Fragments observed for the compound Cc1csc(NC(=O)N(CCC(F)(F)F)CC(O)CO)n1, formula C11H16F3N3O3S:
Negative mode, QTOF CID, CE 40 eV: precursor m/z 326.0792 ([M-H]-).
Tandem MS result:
71.014: 11
79.030: 2
90.035: 4
97.994: 5
110.042: 15
113.018: 100
116.035: 10
